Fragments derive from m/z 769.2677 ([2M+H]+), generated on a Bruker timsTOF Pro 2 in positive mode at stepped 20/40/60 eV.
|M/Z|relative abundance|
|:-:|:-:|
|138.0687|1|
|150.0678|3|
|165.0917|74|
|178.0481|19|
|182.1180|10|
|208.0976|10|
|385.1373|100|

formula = C18H19F3N2O4
fragments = 385.1373 C18H20F3N2O4+; 182.1180 C10H16NO2+
smiles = COc1ccc(CCNC(=O)Nc2ccc(OC(F)(F)F)cc2)cc1OC
